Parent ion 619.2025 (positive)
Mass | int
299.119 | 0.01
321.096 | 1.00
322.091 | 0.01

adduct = [2M+Na]+
formula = C15H14N4O3
instrument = Bruker timsTOF Pro 2
collision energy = 20/40/60 eV combined
ccs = 223.8
